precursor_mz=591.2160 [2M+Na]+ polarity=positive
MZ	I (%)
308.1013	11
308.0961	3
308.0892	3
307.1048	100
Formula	C14H15F3N2O
Instrument	Bruker timsTOF Pro 2
Collision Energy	20 eV
Ccs	270.6
